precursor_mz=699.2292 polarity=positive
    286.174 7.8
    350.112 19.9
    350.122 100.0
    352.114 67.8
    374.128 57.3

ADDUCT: [2M+H]+
NEUTRAL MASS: 349.1096
FORMULA: C16H19N3O4S
PRECURSOR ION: C32H39N6O8S2+
INSTRUMENT: Bruker timsTOF Pro 2
COLLISION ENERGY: 20 eV
CCS: 243.3
